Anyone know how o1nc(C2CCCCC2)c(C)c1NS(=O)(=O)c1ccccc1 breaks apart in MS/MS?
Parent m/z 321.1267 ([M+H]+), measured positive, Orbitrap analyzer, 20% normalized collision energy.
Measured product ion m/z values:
+++ above 30% of base peak	321.126
++ 5-30%	83.085 112.063 112.112 164.107 180.126
+ below 5%	93.070 110.096 111.080 136.112 138.128 141.000 149.107 154.122
